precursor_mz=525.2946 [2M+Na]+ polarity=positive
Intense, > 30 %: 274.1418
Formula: C14H21NO3
Instrument: Bruker timsTOF Pro 2
Collision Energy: 40 eV
Ccs: 224.7
